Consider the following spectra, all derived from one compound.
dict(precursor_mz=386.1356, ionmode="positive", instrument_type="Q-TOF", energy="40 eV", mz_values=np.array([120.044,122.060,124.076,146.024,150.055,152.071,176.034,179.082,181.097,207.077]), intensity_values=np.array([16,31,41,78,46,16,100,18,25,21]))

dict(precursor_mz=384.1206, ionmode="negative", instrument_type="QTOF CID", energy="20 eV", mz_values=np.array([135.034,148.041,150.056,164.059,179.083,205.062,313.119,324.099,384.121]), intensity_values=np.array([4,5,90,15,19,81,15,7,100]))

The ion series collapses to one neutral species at 385.1283 from 386.1356 as [M+H]+, 385.1279 from 384.1206 as [M-H]-.
Formula: C19H19N3O6
Fragments: from the [M-H]- precursor, 313.119 C17H17N2O4-; 205.062 C10H9N2O3-; 179.083 C9H11N2O2-; 164.059 C8H8N2O2-; 150.056 C8H8NO2-
Smiles: CNC(=O)c1ccc(OC)c(NC(=O)C(=O)Nc2ccc(C(=O)OC)cc2)c1
Name: methyl 4-({[2-methoxy-5-(methylcarbamoyl)phenyl]carbamoyl}formamido)benzoate
